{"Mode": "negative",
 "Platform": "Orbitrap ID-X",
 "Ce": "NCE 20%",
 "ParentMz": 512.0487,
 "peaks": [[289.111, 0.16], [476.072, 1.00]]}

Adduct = [M+Cl]-
Candidate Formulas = C21H21Cl2N5O2S (0.0 ppm), C18H14F6N5O2P (+0.8 ppm), C12H24F4N3O6PS2 (+2.7 ppm), C18H20N7O3PS2 (-2.9 ppm); 207 CHNOPSFCl formulas within 5 ppm
Formula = C21H21Cl2N5O2S
Groups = amide; thioether; benzene ring; aryl chloride
Smiles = CC(NC(=O)CSc1nnc(CC(=O)Nc2ccc(Cl)c(Cl)c2)n1C)c1ccccc1
